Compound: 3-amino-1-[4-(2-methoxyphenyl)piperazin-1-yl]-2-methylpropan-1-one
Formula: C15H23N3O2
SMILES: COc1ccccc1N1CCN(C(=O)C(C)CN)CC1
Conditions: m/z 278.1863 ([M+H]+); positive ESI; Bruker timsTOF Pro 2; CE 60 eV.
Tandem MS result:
Mass  Abundance
77.040  4
91.055  8
93.034  4
94.066  3
105.058  3
106.066  5
117.058  5
118.066  13
120.045  100
133.053  4
134.061  15
135.069  4
136.076  6
150.092  11
Ion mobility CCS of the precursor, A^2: 171.2
